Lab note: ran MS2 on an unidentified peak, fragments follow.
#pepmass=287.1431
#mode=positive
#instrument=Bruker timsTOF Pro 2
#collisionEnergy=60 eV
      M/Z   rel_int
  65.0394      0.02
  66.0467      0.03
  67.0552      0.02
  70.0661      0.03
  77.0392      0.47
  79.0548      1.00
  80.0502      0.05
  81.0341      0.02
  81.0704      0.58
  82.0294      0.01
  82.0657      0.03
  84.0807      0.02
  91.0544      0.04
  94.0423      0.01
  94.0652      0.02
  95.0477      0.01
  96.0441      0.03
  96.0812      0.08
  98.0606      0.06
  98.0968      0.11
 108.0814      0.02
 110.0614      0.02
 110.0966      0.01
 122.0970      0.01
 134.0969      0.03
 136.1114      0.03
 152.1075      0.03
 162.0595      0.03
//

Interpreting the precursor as [M+H]+ gives M = 287.1431 - 1.0073, i.e. 286.1358 Da.
Taking C13H22N2O3S from the 26 candidates at 10 ppm (+2.5 ppm error, RDBE 4).
Identify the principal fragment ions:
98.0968 C6H12N+, loss of C7H11NO3S
98.0606 C5H8NO+, loss of C8H15NO2S
96.0812 C6H10N+, loss of C7H13NO3S
81.0704 C6H9+, loss of C7H14N2O3S
80.0502 C5H6N+, loss of C8H17NO3S
79.0548 C6H7+, loss of C7H16N2O3S
77.0392 C6H5+, loss of C7H18N2O3S
Which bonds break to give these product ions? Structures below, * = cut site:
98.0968 *CC1CCCN(*)C1
96.0812 *CC1CCCN(*)C1
81.0704 *C1CC1C1CC1
80.0502 *C1CCCN(*)C1
Answer: C13H22N2O3S, C1CCC(CS(N)(=O)=O)CN1C(=O)C1CC1C1CC1
